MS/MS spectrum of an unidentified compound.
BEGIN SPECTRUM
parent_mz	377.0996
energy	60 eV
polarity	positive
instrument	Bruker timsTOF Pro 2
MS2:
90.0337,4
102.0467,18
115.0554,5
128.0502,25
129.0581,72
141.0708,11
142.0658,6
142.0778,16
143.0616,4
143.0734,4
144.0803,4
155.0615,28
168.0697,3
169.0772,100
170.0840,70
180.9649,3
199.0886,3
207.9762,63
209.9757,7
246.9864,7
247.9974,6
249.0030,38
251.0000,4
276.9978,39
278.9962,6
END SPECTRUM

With [M+H]+ as the ion type, we get M = 377.0996 - 1.0073 = 376.0923.
Allowing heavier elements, C17H21BrN4O fits at +6.5 ppm (RDBE 9).
Interpretation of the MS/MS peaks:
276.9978 C12H10BrN2O+, loss of C5H12N2
249.0030 C11H10BrN2+, loss of C6H12N2O
170.0840 C11H10N2+, loss of C6H12BrN2O
169.0772 C11H9N2+, loss of C6H13BrN2O
129.0581 C9H7N+, loss of C8H15BrN3O
Result: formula C17H21BrN4O, SMILES c1(C(=O)N2CCC(CN)C2)ccc(-n2nc(C)c(Br)c2C)cc1
